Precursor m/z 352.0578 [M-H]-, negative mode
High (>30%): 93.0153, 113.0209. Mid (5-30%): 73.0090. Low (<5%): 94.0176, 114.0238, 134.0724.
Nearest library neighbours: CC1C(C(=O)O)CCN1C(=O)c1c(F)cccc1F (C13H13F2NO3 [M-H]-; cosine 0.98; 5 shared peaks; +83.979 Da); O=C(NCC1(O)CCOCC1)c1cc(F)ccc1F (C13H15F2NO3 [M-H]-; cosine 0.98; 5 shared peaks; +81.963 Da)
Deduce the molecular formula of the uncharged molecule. C15H13F2N3O3S
Assigned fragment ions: 113.0209 C6H3F2-
Which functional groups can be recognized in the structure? sulfonamide; benzene ring; furan; pyrazole; aryl fluoride
Predicted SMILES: c1(-c2n[nH]c(NS(=O)(=O)c3cc(F)ccc3F)c2C)ccc(C)o1
What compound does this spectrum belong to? 2,5-difluoro-N-[4-methyl-3-(5-methylfuran-2-yl)-1H-pyrazol-5-yl]benzene-1-sulfonamide
Which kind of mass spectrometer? Bruker timsTOF Pro 2
Which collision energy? 60 eV
CCS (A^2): 178.4
